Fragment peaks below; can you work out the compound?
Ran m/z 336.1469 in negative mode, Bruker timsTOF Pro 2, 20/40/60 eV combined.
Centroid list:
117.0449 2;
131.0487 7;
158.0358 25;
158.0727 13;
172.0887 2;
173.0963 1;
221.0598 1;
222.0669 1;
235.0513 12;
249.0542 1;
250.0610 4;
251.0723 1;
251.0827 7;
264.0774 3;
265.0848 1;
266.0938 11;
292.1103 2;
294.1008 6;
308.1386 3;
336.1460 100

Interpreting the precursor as [M-H]- gives M = 336.1469 + 1.0073, i.e. 337.1542 Da.
Of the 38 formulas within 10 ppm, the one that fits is C18H19N5O2 (+0.9 ppm, RDBE 12).
Assign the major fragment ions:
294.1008 C15H12N5O2-, loss of propene (C3H6)
158.0727 C9H8N3-, loss of C9H10N2O2
In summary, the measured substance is N(C(=O)c1ccc(OC)cc1)c1ccccc1-c1nnnn1C(C)C, of composition C18H19N5O2.
